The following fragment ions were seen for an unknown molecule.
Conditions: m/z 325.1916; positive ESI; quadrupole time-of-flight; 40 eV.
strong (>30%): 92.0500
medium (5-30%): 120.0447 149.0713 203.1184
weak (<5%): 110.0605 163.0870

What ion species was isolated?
[M+H]+
Uncharged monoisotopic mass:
324.1838
What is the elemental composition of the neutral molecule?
C20H24N2O2
Structure, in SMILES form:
c1c(C)ccc(C)c1OC1CCN(C(=O)c2cccc(C)n2)CC1
